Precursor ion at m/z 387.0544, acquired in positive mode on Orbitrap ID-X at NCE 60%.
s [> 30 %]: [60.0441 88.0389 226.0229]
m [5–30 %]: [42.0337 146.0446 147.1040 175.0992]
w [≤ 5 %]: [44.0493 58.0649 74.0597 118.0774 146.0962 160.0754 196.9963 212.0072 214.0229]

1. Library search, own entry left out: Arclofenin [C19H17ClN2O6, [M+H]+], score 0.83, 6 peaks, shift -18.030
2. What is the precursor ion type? [M+H]+
3. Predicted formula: C15H19BrN2O5
4. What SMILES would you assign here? C(C(=O)Nc1c(C)cc(C)c(Br)c1C)N(CC(=O)O)CC(=O)O
5. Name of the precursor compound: Mebrofenin
